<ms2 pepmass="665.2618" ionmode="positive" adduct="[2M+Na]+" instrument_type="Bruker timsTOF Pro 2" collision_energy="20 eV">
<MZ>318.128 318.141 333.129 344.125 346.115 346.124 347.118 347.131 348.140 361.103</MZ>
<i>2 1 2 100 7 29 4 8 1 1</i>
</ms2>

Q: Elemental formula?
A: C15H20ClN5O
Q: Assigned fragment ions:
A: 344.125 C15H20ClN5NaO+
